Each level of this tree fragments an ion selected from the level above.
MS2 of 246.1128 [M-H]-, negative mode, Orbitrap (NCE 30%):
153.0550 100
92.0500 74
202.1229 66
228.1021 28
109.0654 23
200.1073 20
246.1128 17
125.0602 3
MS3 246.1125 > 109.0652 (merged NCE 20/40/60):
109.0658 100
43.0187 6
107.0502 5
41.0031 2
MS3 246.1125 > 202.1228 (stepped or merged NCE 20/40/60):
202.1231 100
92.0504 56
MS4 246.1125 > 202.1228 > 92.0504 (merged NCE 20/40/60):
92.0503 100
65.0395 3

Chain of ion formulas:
C14H16NO3- -(C7H7NO2)-> C7H9O-
C14H16NO3- -(CO2)-> C13H16NO- -(C7H10O)-> C6H6N-
FORMULA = C14H17NO3
SMILES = O=C(Nc1ccccc1)C1CCCCC1C(=O)O
